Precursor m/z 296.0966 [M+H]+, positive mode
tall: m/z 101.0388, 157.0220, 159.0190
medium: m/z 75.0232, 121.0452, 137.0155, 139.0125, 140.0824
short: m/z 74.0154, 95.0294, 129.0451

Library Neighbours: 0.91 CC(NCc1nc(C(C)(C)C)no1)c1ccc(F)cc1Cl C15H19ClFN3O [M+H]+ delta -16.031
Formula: C14H15ClFN3O
Precursor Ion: C14H16ClFN3O+
Fragments: 157.0220 C8H7ClF+, 140.0824 C6H10N3O+, 137.0155 C8H6Cl+, 121.0452 C8H6F+, 101.0388 C8H5+
Rdbe: 8
Smiles: CC(NCc1noc(C2CC2)n1)c1ccc(F)cc1Cl
Name: [(1S)-1-(2-chloro-4-fluorophenyl)ethyl][(5-cyclopropyl-1,2,4-oxadiazol-3-yl)methyl]amine
Instrument: Bruker timsTOF Pro 2
Collision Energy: 20/40/60 eV combined
Ccs: 167.6
